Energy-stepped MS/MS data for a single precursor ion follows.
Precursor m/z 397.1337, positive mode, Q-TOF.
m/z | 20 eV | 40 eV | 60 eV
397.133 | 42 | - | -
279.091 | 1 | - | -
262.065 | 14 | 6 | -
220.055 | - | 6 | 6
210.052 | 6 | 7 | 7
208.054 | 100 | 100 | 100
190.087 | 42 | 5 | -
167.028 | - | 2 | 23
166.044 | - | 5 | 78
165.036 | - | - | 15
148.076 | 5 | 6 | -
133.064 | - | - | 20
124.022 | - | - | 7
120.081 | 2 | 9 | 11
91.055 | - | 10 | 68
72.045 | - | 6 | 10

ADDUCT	[M+H]+
FRAGMENTS	208.054 C9H10N3OS+, 190.087 C11H12NO2+, 166.044 C7H8N3S+, 133.064 C9H9O+, 120.081 C8H10N+, 91.055 C7H7+, 72.045 C3H6NO+
FORMULA	C20H20N4O3S
SMILES	CC(=O)Nc1ccc2nc(NC(=O)CCNC(=O)Cc3ccccc3)sc2c1
